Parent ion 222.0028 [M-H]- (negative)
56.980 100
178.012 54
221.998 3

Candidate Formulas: C10H6FNO2S (-1.1 ppm), C5H7ClFN5S (+2.7 ppm), C7H4F3NO4 (+3.7 ppm), C13H5NOS (+4.0 ppm)
Formula: C10H6FNO2S
Fragments: 178.012 C9H5FNS-
Neutral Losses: CO2 (carbon dioxide) to 178.012
Rdbe: 8
Smiles: O=C(O)c1cnc(-c2ccccc2F)s1
Instrument: Orbitrap ID-X, MSn scans merged into one pseudo-MS2
Collision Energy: NCE 15/20/40/60 merged
